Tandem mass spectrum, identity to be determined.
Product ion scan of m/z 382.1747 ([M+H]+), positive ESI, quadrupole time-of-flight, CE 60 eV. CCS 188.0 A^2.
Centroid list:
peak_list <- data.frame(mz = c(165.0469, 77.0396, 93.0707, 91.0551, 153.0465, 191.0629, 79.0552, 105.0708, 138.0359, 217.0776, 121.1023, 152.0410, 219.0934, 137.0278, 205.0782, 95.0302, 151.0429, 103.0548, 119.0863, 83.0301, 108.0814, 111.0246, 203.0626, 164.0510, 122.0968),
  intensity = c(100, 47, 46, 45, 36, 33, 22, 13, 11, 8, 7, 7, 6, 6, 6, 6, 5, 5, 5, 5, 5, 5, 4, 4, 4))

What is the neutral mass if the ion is [M+H]+? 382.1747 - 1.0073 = 381.1674 Da.
Of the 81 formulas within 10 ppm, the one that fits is C19H22F3N3O2 (+2.7 ppm, RDBE 9).
Candidate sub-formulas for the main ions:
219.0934 C12H12FN2O+, loss of C7H11F2NO
217.0776 C12H10FN2O+, loss of C7H13F2NO
151.0429 C8H6FNO+, loss of C11H17F2N2O
95.0302 C3H5F2O+, loss of C16H18FN3O
77.0396 C3H6FO+, loss of C16H17F2N3O
Cleaved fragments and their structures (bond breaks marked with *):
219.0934 *C1CCCN(c2nc3c(F)cccc3o2)C1*
217.0776 *C1CCCN(c2nc3c(F)cccc3o2)C1*
95.0302 *C(=O)C(C)(F)F
Taken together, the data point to CC(F)(F)C(=O)NC1C2CCCN(c3nc4c(F)cccc4o3)C2C1(C)C (C19H22F3N3O2).
Note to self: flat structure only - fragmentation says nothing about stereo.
